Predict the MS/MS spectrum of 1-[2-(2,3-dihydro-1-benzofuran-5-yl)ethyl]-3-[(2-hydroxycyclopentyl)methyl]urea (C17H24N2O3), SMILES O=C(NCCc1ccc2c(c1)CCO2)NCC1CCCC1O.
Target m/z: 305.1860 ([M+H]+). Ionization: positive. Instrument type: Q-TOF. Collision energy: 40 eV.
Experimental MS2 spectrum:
147.0809|1.000 98.0966|0.514 81.0698|0.474 116.1074|0.145 79.0543|0.090 119.0858|0.063 91.0542|0.059 107.0493|0.037 190.0875|0.026 132.0576|0.024
CCS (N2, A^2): 165.7
